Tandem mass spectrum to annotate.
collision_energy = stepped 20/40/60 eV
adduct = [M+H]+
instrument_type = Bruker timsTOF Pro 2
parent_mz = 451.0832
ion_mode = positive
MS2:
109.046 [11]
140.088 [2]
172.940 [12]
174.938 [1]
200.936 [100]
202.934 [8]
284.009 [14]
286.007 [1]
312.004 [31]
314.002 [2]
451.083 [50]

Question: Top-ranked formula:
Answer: C21H21BrF2N2O2
Question: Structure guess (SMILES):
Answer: C(=O)(C1CCCN(C(=O)c2ccc(Br)c(F)c2)C1)N(C)Cc1cccc(F)c1
